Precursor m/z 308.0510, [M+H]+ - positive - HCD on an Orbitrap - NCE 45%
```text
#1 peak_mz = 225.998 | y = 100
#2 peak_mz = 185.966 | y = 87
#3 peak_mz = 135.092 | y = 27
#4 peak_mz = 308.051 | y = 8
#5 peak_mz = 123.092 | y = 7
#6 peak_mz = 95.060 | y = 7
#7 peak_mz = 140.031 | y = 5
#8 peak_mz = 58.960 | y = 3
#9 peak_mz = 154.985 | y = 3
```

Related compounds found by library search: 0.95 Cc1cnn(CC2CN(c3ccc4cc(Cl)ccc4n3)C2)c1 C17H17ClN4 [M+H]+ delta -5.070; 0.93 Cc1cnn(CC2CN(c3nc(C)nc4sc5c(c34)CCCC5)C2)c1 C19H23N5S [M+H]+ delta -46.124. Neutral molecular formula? C12H14BrN5. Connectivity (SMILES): Cc1cnn(CC2CN(c3ncc(Br)cn3)C2)c1.
